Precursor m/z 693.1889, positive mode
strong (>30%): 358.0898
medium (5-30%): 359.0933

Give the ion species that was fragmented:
[2M+Na]+
Proposed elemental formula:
C14H19F2NO4S
Which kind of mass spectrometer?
Bruker timsTOF Pro 2
Collision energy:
stepped 20/40/60 eV
CCS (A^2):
248.6
